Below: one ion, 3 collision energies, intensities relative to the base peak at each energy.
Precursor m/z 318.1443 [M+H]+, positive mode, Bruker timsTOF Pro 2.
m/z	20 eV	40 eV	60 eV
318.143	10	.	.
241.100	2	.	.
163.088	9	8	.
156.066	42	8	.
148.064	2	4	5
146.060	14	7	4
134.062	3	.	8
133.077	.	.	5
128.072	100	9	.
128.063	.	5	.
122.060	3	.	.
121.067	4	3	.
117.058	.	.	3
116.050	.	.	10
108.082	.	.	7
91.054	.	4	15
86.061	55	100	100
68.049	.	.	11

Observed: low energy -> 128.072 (C6H10NO2+) base peak; high energy -> 86.061 (C4H8NO+) base peak.
What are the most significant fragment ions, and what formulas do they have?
128.072 C6H10NO2+, 91.054 C7H7+, 86.061 C4H8NO+, 68.049 C4H6N+
State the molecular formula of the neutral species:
C16H19N3O4
Compound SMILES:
CC(=O)N1CC(O)CC1c1nc(COc2ccccc2C)no1
State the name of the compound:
1-[(2R,4S)-4-hydroxy-2-{3-[(2-methylphenoxy)methyl]-1,2,4-oxadiazol-5-yl}pyrrolidin-1-yl]ethan-1-one
